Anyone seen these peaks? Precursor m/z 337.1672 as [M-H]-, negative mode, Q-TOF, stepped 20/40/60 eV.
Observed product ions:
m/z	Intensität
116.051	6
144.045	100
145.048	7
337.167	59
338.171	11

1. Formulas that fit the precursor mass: C10H24FN8O2P (+0.3 ppm), C19H22N4O2 (+0.6 ppm), C16H31FO2S2 (-1.4 ppm), C17H27N2O3P (-4.3 ppm), C19H27FO2S (+8.6 ppm); 37 CHNOPSFCl formulas within 10 ppm
2. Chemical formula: C19H22N4O2
3. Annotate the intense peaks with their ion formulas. 144.045 C9H6NO-; 116.051 C8H6N-
4. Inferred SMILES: Cc1cc(C)n(CC(C)CNC(=O)c2cc3ccccc3c(=O)[nH]2)n1
